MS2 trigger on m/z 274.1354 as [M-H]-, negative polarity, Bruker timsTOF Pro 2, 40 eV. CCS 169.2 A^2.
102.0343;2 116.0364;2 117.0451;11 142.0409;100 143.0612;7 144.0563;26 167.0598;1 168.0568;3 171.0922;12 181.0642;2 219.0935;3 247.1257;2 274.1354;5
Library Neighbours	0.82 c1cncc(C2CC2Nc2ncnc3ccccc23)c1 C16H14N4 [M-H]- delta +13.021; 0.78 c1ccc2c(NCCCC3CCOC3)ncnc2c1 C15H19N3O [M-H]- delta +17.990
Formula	C18H17N3
Groups	benzene ring; pyrimidine
Smiles	c1ccc(C(Nc2ncnc3ccccc23)C2CC2)cc1
Name	N-[cyclopropyl(phenyl)methyl]quinazolin-4-amine
